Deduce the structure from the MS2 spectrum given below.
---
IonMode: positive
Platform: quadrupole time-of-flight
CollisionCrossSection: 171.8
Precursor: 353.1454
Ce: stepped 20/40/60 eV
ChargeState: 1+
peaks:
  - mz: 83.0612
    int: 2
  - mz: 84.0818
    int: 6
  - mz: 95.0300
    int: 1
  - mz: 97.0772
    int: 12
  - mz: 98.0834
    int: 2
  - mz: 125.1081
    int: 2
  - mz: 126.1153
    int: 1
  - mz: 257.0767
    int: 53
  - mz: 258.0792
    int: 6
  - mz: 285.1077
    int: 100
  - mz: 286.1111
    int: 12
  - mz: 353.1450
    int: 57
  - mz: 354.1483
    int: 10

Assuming [M+H]+, subtracting the adduct gives 353.1454 - 1.0073 = 352.1381 Da for the neutral.
Of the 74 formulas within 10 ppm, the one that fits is C16H21FN4O2S (+3.4 ppm, RDBE 8).
Assign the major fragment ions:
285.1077 C13H18FN2O2S+, loss of C3H4N2
257.0767 C11H14FN2O2S+, loss of C5H8N2
97.0772 C5H9N2+, loss of C11H13FN2O2S
84.0818 C5H10N+, loss of C11H12FN3O2S
Formula C16H21FN4O2S - structure O=S(=O)(c1ccc(F)cc1)N1CCN(CCCn2ccnc2)CC1.
